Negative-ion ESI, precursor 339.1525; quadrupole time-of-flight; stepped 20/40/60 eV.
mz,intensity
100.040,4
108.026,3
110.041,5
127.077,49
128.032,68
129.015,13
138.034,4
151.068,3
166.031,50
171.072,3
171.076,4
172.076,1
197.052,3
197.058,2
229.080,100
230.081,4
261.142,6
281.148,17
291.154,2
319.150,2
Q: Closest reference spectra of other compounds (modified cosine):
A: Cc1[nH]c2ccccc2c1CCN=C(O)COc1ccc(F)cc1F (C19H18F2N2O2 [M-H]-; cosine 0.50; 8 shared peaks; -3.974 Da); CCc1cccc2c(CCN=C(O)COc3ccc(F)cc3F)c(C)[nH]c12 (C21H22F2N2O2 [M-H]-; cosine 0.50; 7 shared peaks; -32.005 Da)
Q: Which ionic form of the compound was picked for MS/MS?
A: [M-H]-
Q: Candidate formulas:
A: C17H22F2N2O3 (-0.2 ppm), C10H19F3N8O2 (+4.3 ppm), C15H19F3N6 (-7.5 ppm); 44 CHNOPSFCl formulas within 10 ppm
Q: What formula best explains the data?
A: C17H22F2N2O3
Q: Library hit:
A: N-[2-(cyclohexylformamido)ethyl]-2-(2,5-difluorophenoxy)acetamide
Q: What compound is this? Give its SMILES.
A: O=C(COc1cc(F)ccc1F)NCCNC(=O)C1CCCCC1
